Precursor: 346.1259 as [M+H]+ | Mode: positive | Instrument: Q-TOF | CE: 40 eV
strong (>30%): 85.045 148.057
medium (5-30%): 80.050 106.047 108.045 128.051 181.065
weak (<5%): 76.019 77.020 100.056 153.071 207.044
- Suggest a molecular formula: C19H17F2NO3
- SMILES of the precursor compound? O=C(O)c1ccccc1-c1ccccc1C(=O)N1CCCC(F)(F)C1
